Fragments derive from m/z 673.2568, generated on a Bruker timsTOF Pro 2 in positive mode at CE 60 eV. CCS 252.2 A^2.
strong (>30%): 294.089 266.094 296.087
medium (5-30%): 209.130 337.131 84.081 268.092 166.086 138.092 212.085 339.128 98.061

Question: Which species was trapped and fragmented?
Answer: [2M+H]+
Question: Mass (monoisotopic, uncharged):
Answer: 336.1241
Question: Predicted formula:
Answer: C17H21ClN2O3
Question: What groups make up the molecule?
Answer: amide, lactam, benzene ring, piperidine, aryl chloride
Question: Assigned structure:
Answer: CN1CC(C(=O)N2CCC(Oc3ccccc3Cl)CC2)CC1=O
Question: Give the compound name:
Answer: 4-[4-(2-chlorophenoxy)piperidine-1-carbonyl]-1-methylpyrrolidin-2-one
